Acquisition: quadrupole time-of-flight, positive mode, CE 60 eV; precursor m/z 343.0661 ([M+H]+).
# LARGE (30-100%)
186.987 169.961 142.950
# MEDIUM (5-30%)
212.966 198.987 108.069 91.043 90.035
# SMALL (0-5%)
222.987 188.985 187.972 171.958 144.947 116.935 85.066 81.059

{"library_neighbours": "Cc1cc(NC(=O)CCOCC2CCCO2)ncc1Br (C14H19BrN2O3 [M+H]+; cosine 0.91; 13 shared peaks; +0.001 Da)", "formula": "C14H19BrN2O3", "precursor_ion": "C14H20BrN2O3+", "fragments": "212.966 C7H6BrN2O+, 198.987 C7H8BrN2+, 186.987 C6H8BrN2+, 169.961 C6H5BrN+, 108.069 C6H8N2+, 91.043 C6H5N+, 90.035 C6H4N+", "name": "N-(5-bromo-6-methylpyridin-2-yl)-3-[(oxolan-2-yl)methoxy]propanamide", "smiles": "Cc1nc(NC(=O)CCOCC2CCCO2)ccc1Br"}
